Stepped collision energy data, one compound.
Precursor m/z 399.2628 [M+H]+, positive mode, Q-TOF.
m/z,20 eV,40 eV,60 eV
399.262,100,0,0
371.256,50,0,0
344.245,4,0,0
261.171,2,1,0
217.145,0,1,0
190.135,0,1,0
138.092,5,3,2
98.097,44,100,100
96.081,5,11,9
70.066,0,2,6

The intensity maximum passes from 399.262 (C20H31N8O+) at low energy to 98.097 (C6H12N+) at high energy.
formula	C20H30N8O
smiles	O=C(CCN1CCCCC1)NCC1CC2CCC(C1)N2c1nccn2nnnc12
